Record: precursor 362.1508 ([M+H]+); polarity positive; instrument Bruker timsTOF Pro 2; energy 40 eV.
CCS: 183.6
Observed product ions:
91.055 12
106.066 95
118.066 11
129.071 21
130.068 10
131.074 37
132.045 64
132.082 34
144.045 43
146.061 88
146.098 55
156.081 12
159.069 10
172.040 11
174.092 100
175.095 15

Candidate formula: C21H19N3O3
What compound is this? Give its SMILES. O=C(NCc1cccc(NC(=O)C2CC2)c1)c1cc2ccccc2c(=O)[nH]1
